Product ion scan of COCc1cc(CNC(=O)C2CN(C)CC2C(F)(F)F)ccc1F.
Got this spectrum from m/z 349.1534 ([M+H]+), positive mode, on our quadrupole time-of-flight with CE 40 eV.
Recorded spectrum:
77.040(23)
103.055(67) [C8H7+]
123.061(1000)
152.069(193) [C6H9F3N+]
153.072(118)
180.064(34) [C7H9F3NO+]
CCS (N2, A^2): 173.6
